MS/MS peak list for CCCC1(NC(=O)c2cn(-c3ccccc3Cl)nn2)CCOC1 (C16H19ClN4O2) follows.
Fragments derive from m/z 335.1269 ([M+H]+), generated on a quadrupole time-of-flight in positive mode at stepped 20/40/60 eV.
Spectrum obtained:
mz,intensity
83.0861,6
95.0863,6
111.0004,10
113.0965,32
117.0581,38
123.0000,13
132.0692,9
150.0111,33
152.0269,42
177.0221,8
178.0064,100
195.0327,19
223.0388,39
335.1277,63
